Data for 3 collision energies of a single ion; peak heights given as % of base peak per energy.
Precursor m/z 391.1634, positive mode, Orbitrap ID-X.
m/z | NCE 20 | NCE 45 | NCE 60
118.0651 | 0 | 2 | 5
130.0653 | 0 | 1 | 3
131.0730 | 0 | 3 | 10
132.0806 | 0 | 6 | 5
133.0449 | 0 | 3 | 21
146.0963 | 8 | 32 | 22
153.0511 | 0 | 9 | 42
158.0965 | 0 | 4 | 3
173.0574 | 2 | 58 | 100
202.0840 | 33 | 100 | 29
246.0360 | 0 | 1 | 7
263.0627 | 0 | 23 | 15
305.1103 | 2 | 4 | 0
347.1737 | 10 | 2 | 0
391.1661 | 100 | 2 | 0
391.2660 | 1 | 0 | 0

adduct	[M+H]+
fragments	347.1737 C20H22F3N2+; 263.0627 C13H9F2N2O2+; 202.0840 C10H11F3N+; 173.0574 C9H8F3+; 153.0511 C9H7F2+; 146.0963 C10H12N+; 133.0449 C9H6F+
formula	C21H21F3N2O2
smiles	O=C1Nc2ccccc2C2(CCN(CCc3ccc(C(F)(F)F)cc3)CC2)O1
